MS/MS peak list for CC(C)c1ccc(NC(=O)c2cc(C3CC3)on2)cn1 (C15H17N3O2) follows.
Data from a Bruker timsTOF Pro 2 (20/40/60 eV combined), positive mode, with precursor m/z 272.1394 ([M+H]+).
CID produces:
120.033 <5> / 121.040 <2> / 121.077 <4> / 136.100 <4> / 147.056 <63> / 148.064 <46> / 163.087 <100> / 272.140 <76>
